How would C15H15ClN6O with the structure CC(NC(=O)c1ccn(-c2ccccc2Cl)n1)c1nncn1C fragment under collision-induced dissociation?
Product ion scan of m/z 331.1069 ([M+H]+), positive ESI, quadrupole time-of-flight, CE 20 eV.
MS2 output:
331.1069 <100> [C15H16ClN6O+]
205.0173 <55> [C10H6ClN2O+]
248.0589 <34> [C12H11ClN3O+]
110.0718 <23> [C5H8N3+]
84.0561 <13> [C3H6N3+]
288.0651 <5>
223.0278 <3>
Ion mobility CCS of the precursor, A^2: 181.6
